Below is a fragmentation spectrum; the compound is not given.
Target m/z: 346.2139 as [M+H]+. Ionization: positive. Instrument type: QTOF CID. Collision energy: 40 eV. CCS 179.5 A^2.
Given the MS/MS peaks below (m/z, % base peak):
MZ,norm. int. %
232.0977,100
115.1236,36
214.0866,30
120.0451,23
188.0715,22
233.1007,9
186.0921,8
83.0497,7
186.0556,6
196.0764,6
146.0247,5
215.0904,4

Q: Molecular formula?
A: C19H27N3O3
Q: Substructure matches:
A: amide, tertiary amine, benzene ring
Q: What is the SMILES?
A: CN1CCCN(C(=O)c2ccccc2NC(=O)C2CCOCC2)CC1
Q: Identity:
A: N-[2-(4-methyl-1,4-diazepane-1-carbonyl)phenyl]oxane-4-carboxamide
